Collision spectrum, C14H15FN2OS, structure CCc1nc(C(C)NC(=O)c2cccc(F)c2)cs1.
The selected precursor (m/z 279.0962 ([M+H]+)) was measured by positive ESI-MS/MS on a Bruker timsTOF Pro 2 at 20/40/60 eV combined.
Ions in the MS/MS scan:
85.011 15
125.030 12 C6H7NS+
140.053 100
142.050 5
279.097 4 C14H16FN2OS+
CCS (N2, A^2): 163.2
